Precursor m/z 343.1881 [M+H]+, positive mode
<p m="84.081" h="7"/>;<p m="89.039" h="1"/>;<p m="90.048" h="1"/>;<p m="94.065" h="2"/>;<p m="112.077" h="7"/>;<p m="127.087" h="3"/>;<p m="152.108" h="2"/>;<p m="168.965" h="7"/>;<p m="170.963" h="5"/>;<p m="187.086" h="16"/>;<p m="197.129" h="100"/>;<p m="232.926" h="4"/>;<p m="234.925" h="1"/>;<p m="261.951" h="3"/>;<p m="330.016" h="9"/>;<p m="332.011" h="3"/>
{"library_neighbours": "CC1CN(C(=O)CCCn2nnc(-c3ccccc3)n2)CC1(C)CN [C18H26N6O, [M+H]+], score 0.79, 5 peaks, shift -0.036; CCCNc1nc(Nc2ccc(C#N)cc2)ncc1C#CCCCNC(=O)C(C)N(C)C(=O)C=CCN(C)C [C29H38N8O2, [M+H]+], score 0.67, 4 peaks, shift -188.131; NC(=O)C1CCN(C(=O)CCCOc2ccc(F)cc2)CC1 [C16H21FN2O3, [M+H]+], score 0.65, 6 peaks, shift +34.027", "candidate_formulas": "C17H22N6O2 (+1.2 ppm), C14H26ClF3N4 (+3.0 ppm), C16H32ClFO2S (+3.7 ppm), C21H26O4 (-6.7 ppm); 44 CHNOPSFCl formulas within 10 ppm", "formula": "C17H22N6O2", "fragments": "197.129 C10H17N2O2+; 112.077 C6H10NO+; 84.081 C5H10N+", "groups": "amide; benzene ring; piperidine", "smiles": "NC(=O)C1CCCN(C(=O)CCCn2nnc(-c3ccccc3)n2)C1", "name": "1-[4-(5-phenyl-2H-1,2,3,4-tetrazol-2-yl)butanoyl]piperidine-3-carboxamide", "instrument": "Bruker timsTOF Pro 2", "collision_energy": "20/40/60 eV combined", "ccs": "175.8"}
